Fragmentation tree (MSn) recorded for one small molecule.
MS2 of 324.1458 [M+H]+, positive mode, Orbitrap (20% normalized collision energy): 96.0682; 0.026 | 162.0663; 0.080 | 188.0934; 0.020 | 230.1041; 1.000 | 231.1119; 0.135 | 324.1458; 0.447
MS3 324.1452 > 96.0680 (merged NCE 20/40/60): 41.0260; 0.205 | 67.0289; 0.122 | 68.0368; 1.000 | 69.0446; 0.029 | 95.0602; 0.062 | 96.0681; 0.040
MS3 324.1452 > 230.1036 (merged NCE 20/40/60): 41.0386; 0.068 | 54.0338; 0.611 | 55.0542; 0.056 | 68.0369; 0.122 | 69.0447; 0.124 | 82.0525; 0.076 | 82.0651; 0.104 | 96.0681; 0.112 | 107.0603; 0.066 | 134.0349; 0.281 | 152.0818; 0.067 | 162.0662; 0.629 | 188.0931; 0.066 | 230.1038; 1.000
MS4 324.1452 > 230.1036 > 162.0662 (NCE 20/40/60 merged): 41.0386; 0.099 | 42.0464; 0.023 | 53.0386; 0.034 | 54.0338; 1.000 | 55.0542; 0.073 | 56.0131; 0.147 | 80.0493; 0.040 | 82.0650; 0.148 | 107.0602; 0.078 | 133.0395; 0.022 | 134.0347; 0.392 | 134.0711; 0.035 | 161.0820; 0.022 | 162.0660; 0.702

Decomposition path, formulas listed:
C17H18N5O2+ -(C12H10N3O2)-> C5H8N2+
C17H18N5O2+ -(C6H6O)-> C11H12N5O+ -(C3H4N2)-> C8H8N3O+
1. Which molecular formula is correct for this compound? C17H17N5O2
2. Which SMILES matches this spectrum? N#Cc1nc(COc2ccccc2)oc1NCCCn1ccnc1
